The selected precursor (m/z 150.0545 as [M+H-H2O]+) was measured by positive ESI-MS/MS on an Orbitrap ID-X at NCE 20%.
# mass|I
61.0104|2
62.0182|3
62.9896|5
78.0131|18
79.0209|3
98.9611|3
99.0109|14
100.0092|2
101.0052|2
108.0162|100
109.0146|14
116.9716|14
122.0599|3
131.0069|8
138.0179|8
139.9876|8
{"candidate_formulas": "C6H11F2NS (-1.4 ppm), C8H9NO3 (-2.7 ppm)", "formula": "C8H9NO3", "smiles": "Cc1cccn(CC(=O)O)c1=O", "name": "2-(3-methyl-2-oxo-1,2-dihydropyridin-1-yl)acetic acid"}
